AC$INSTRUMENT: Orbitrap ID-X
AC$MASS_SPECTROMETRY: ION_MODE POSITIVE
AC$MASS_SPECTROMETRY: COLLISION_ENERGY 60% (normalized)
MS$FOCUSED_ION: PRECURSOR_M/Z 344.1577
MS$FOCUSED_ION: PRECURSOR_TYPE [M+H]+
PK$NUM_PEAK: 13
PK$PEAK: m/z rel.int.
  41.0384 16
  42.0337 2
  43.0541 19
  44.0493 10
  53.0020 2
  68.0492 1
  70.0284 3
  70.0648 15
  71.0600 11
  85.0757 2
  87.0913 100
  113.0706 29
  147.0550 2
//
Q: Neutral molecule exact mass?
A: 343.1508
Q: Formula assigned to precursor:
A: C16H21F3N3O2+
Q: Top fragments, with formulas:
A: 113.0706 C5H9N2O+; 87.0913 C4H11N2+; 70.0648 C4H8N+; 43.0541 C3H7+; 41.0384 C3H5+
Q: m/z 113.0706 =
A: C5H9N2O+
Q: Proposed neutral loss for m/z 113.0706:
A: C11H12F3NO
Q: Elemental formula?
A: C16H20F3N3O2
Q: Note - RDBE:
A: 7
Q: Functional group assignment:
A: amide; urea; benzene ring; piperazine; trifluoromethyl
Q: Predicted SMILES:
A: O=C(C(C)C)N1CCN(C(=O)Nc2ccccc2C(F)(F)F)CC1
